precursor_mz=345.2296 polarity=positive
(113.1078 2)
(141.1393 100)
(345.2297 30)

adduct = [M+H]+
candidate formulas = C11H30ClFN8O (+2.4 ppm), C19H28N4O2 (+3.2 ppm), C19H36OS2 (+4.5 ppm), C16H32N4O2S (-6.6 ppm), C16H29F5N2 (-8.0 ppm); 21 CHNOPSFCl formulas within 10 ppm
formula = C19H28N4O2
fragments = 141.1393 C8H17N2+
groups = amide; tertiary amine; urea; benzene ring; pyrrolidine
smiles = N(CCNC(=O)Cc1ccccc1)C(=O)N1CCC(N2CCCC2)C1
instrument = Bruker timsTOF Pro 2
collision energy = 20 eV
ccs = 174.9
